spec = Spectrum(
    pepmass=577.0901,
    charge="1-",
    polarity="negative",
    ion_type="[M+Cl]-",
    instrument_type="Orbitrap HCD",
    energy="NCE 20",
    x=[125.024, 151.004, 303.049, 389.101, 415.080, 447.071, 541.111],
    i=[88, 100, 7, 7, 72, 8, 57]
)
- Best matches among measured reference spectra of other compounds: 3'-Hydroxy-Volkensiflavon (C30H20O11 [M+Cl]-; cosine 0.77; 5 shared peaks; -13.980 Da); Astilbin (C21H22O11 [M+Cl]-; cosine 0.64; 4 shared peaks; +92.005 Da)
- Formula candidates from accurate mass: C27H20ClFN8S (+0.5 ppm), C30H22O10 (-1.1 ppm), C19H32ClN4O6PS2 (+3.2 ppm); 350 CHNOPSFCl formulas within 5 ppm
- Which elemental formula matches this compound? C30H22O10
- What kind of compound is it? Flavonoids / Biflavonoids and polyflavonoids
- What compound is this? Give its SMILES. O=C1CC(c2ccc(O)cc2)Oc2c1c(O)cc(O)c2C1C(=O)c2c(O)cc(O)cc2OC1c1ccc(O)cc1
- Reported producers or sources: Garcinia multiflora, Garcinia kola, Garcinia dulcis, Garcinia thwaitesii and others
